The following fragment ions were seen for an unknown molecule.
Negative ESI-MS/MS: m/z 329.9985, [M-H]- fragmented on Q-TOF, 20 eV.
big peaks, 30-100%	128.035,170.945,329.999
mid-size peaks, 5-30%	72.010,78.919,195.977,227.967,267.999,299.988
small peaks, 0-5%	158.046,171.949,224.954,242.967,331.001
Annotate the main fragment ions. 299.988 C11H11BrNO4-; 267.999 C11H11BrNO2-; 227.967 C8H7BrNO2-; 195.977 C8H7BrN-; 170.945 C6H4BrO-; 128.035 C5H6NO3-; 78.919 Br-; 72.010 C2H2NO2-. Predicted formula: C12H14BrNO5. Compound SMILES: O=C(O)C(CO)NC(=O)C(C)Oc1ccccc1Br. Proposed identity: 2-[2-(2-bromophenoxy)propanamido]-3-hydroxypropanoic acid.
